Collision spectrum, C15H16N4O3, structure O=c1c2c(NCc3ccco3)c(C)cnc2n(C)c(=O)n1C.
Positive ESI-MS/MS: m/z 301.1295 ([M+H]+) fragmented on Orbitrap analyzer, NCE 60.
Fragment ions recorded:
53.039,18(C4H5+) 81.033,100(C5H5O+) 164.082,5(C8H10N3O+) 221.103,14(C10H13N4O2+)
